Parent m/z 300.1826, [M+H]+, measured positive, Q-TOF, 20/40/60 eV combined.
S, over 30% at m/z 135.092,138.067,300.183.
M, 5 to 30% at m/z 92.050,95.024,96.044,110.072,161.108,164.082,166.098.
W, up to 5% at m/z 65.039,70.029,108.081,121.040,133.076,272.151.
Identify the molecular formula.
C16H21N5O
Structure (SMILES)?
CCOc1ccnc(N2CCN(c3cccc(C)n3)CC2)n1
Which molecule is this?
4-ethoxy-2-[4-(6-methylpyridin-2-yl)piperazin-1-yl]pyrimidine
